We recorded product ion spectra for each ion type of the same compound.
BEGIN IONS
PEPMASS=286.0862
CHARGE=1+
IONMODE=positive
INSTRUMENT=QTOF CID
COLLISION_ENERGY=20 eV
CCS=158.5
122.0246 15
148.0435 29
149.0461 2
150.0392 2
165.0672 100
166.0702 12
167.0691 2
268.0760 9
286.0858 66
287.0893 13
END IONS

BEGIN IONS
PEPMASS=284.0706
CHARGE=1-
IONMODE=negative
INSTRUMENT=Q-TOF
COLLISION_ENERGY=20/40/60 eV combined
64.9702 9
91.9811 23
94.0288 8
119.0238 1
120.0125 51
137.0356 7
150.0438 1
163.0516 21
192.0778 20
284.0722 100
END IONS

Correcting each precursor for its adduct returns 285.0789 from 286.0862 as [M+H]+, 285.0779 from 284.0706 as [M-H]-.
Which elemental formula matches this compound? C11H15N3O4S
Main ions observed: from the [M+H]+ precursor, 268.0760 C11H14N3O3S+; 165.0672 C8H9N2O2+; 148.0435 C5H10NO2S+; 122.0246 C6H4NO2+
Identify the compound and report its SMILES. O=C(NCCN1CCCS1(=O)=O)c1cccnc1O
